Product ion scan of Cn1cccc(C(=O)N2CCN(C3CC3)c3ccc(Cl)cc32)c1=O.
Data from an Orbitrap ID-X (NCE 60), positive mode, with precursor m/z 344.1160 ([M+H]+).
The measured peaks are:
dominant [30-100%]: m/z 154.050
intermediate [5-30%]: m/z 80.049 [C5H6N+], 96.044 [C5H6NO+], 108.044 [C6H6NO+], 136.039 [C7H6NO2+]
minor [0-5%]: m/z 53.038 [C4H5+]
